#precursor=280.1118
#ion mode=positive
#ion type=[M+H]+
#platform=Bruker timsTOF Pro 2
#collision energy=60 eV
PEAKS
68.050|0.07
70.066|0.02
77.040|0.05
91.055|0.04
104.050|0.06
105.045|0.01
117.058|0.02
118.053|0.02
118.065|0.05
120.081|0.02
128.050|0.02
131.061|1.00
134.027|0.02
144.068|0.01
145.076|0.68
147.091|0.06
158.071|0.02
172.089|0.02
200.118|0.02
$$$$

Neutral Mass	279.1041
Precursor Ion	C13H18N3O2S+
Fragments	145.076 C9H9N2+; 131.061 C8H7N2+; 68.050 C4H6N+
Diagnostic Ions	77.040 = phenyl, 70.066 = pyrrolinium (proline/pyrrolidine immonium)
Formula	C13H17N3O2S
Rdbe	7
Groups	sulfonamide; benzene ring; pyrrolidine; imidazole
Smiles	Cc1cc2ncn(S(=O)(=O)N3CCCC3)c2cc1C
